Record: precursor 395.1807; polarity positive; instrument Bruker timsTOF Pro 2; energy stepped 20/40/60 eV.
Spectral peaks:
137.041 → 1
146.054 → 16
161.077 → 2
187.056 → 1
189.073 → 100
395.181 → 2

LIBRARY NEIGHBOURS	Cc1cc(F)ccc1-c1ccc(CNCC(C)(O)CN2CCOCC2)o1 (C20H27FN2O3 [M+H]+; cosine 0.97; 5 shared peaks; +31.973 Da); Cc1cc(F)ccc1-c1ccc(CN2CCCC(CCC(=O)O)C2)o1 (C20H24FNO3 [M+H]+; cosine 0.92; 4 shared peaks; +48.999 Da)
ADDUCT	[M+H]+
FORMULA	C20H27FN2O3S
FRAGMENTS	146.054 C10H7F+
SMILES	Cc1c(F)cccc1-c1ccc(CN2CCCC(CN(C)S(C)(=O)=O)C2)o1
